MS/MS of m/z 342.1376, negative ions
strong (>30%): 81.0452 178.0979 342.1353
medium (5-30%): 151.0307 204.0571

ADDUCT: [M-H]-
NEUTRAL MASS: 343.1445
FORMULA: C17H18FN5O2
FRAGMENTS: 178.0979 C9H12N3O-, 81.0452 C4H5N2-
NAME: N-[1-(4-fluoro-1,3-benzoxazol-2-yl)piperidin-4-yl]-1-methyl-1H-pyrazole-4-carboxamide
SMILES: Cn1cc(C(=O)NC2CCN(c3nc4c(F)cccc4o3)CC2)cn1
INSTRUMENT: Orbitrap ID-X
COLLISION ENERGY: NCE 30
